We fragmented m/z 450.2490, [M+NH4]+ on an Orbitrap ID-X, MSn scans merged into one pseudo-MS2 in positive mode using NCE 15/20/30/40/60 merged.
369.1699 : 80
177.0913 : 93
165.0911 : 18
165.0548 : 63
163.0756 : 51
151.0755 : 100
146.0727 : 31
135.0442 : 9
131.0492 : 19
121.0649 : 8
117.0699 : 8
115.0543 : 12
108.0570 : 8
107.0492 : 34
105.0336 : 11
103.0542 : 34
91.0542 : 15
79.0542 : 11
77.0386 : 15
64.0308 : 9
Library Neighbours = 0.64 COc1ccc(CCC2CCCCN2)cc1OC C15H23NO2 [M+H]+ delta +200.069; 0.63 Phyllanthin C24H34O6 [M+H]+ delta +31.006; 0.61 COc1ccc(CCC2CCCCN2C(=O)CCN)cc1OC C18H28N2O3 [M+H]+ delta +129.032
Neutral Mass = 432.2148
Formula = C24H32O7
Class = Dibenzylbutane lignans
Name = Niranthin
Smiles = O(C)CC(Cc1ccc(OC)c(OC)c1)C(COC)Cc1cc(OC)c2c(c1)OCO2
